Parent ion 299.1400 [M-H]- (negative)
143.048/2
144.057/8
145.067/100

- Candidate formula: C17H20N2O3
- Best-matching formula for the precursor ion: C17H19N2O3-
- Determine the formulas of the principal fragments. 145.067 C10H9O-, 144.057 C10H8O-
- Molecular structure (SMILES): CCN1CC(NC(=O)c2coc3cc(C)c(C)cc23)CC1=O
- Molecule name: N-(1-ethyl-5-oxopyrrolidin-3-yl)-5,6-dimethyl-1-benzofuran-3-carboxamide
- Instrument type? Bruker timsTOF Pro 2
- Which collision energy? 40 eV
- Collision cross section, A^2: 179.3
